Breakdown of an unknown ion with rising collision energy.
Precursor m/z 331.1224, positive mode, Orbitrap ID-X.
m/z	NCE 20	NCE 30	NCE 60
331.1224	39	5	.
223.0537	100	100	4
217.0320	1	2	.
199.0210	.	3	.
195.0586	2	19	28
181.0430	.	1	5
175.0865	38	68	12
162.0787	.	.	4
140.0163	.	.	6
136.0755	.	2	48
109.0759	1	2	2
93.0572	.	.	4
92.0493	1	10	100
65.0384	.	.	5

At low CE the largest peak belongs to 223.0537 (C10H11N2O2S+); by high CE, 92.0493 (C6H6N+) is largest.
ADDUCT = [M+H]+
FRAGMENTS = 223.0537 C10H11N2O2S+; 195.0586 C9H11N2OS+; 175.0865 C10H11N2O+; 92.0493 C6H6N+
FORMULA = C16H18N4O2S
SMILES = CCc1cc(=O)n2c(n1)SCC2CC(=O)NCc1ccncc1
